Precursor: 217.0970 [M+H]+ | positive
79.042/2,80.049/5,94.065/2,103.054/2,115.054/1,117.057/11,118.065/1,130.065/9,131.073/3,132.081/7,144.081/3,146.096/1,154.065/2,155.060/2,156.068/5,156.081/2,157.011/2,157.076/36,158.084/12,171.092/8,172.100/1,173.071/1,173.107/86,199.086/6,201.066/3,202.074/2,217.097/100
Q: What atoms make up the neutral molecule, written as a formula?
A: C12H12N2O2
Q: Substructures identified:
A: carboxylic acid, pyridine
Q: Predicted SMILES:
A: Cc1cc(C(=O)O)c(C)n1-c1cccnc1
Q: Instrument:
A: Orbitrap ID-X
Q: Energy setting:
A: merged NCE 20/30/60
